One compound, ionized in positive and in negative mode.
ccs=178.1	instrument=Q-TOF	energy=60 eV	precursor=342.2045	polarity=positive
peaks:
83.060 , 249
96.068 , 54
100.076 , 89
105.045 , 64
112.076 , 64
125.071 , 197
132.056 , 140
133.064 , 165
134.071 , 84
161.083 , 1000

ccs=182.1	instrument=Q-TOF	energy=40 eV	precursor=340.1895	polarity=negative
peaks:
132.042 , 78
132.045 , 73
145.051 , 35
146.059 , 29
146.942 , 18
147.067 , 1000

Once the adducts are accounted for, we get 341.1972 from 342.2045 as [M+H]+; 341.1968 from 340.1895 as [M-H]-.
1. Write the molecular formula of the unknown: C17H23N7O
2. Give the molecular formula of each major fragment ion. from the [M-H]- precursor, 147.067 C7H7N4-; 145.051 C7H5N4-; 132.045 C8H6NO-; 132.042 C6H4N4-
3. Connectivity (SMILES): CN1CCOC(CNc2ccnc3c2cnn3C)C1c1cncn1C
